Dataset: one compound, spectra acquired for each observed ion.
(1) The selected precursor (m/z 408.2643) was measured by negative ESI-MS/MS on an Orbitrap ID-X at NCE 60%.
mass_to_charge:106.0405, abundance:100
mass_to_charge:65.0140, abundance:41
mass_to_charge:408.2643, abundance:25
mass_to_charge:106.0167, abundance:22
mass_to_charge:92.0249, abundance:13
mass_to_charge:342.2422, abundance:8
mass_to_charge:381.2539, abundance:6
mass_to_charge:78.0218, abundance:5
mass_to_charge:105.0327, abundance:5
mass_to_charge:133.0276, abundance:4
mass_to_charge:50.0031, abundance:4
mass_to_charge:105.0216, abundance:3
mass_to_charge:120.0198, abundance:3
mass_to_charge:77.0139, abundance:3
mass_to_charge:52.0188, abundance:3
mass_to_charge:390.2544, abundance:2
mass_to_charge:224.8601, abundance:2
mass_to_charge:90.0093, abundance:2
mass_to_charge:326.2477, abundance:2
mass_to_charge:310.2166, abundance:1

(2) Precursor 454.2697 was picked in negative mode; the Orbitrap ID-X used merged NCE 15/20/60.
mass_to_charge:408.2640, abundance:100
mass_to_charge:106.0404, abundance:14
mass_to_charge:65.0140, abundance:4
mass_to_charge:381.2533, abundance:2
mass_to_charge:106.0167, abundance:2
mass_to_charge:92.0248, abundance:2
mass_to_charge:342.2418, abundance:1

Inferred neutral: 409.2716 from 408.2643 as [M-H]-, 409.2715 from 454.2697 as [M+HCOO]-
Q: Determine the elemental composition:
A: C25H35N3O2
Q: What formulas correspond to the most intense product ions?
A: from the [M+HCOO]- precursor, 408.2640 C25H34N3O2-; 106.0404 C5H4N3-; 65.0140 C3HN2-
Q: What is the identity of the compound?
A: Zuranolone
Q: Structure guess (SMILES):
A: C12CCC(C)(O)CC1CCC1C2CCC2(C)C(C(=O)Cn3cc(C#N)cn3)CCC12
